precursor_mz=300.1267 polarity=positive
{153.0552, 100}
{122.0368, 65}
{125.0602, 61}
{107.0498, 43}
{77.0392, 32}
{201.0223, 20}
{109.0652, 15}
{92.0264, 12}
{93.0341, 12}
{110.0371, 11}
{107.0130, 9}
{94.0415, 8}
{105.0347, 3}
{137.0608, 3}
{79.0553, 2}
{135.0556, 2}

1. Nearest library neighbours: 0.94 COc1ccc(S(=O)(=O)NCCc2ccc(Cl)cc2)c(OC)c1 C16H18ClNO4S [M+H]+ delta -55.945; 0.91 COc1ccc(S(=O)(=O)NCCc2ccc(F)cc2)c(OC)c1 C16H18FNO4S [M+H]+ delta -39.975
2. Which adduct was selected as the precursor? [M+H]+
3. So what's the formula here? C14H21NO4S
4. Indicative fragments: 77.0392 = phenyl
5. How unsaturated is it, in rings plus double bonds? 5
6. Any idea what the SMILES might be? COc1ccc(S(=O)(=O)NC2CCCCC2)c(OC)c1
7. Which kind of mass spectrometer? Bruker timsTOF Pro 2
8. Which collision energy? 40 eV
9. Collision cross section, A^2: 238.8
